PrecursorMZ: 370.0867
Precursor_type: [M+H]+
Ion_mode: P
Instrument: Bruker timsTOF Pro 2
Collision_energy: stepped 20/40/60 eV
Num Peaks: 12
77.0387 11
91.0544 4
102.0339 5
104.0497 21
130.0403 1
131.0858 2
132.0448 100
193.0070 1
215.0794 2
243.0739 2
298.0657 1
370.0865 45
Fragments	132.0448 C8H6NO+; 104.0497 C7H6N+; 102.0339 C7H4N+; 77.0387 C6H5+
Diagnostic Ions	77.0387 = phenyl
Formula	C18H15N3O4S
Rdbe	13
Smiles	CCOC(=O)c1sc2ncn(Cc3nc4ccccc4o3)c(=O)c2c1C
